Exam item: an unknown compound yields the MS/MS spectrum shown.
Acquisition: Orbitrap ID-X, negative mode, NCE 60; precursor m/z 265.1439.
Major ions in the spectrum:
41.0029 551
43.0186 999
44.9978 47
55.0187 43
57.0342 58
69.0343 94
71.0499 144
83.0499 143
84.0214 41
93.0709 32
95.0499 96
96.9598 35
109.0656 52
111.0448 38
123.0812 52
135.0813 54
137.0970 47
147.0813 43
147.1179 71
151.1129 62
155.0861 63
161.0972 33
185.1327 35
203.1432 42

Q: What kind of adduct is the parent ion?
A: [M-H]-
Q: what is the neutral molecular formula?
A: C15H22O4
Q: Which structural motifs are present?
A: carboxylic acid; alcohol
Q: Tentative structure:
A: C=C(C(=O)O)C1CC2(C)C(O)CCC23OC1CC3C
